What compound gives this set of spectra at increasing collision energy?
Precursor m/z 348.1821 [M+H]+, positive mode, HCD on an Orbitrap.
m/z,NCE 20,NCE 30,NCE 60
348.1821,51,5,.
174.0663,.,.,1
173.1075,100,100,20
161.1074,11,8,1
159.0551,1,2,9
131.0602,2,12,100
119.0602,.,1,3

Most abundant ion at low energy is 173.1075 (C11H13N2+); at high energy it is 131.0602 (C8H7N2+).
Predicted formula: C20H21N5O. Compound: 1-METHYL-N-{[1-(PROPAN-2-YL)-1H-1,3-BENZODIAZOL-5-YL]METHYL}-1H-INDAZOLE-3-CARBOXAMIDE. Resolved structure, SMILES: CC(C)n1cnc2cc(CNC(=O)c3nn(C)c4ccccc34)ccc21.
